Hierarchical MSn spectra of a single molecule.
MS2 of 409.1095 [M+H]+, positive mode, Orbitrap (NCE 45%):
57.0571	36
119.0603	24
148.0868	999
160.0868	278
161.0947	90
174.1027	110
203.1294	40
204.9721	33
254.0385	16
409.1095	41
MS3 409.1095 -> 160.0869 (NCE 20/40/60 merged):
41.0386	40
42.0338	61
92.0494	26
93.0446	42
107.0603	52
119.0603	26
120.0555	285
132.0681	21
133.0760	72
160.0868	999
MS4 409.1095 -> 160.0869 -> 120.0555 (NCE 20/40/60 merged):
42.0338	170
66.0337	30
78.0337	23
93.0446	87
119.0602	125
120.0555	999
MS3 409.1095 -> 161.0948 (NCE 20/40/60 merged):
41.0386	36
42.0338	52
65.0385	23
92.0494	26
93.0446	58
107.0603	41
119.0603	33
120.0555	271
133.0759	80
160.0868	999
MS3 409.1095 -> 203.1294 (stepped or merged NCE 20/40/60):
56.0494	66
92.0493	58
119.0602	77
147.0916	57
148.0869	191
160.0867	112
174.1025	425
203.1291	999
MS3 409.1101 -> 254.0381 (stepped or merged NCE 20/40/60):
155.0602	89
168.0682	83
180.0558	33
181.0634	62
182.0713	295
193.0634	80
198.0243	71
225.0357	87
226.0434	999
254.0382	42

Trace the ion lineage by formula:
C18H22ClN4O3S+ -(C9H12ClNO3S)-> C9H10N3+ -(C3H4)-> C6H6N3+
C18H22ClN4O3S+ -(C9H11ClNO3S)-> C9H11N3+
C18H22ClN4O3S+ -(C7H7ClO3S)-> C11H15N4+
FORMULA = C18H21ClN4O3S
SMILES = COc1ccc(S(=O)(=O)N(C)C2CN(c3ccc(C4CC4)nn3)C2)cc1Cl
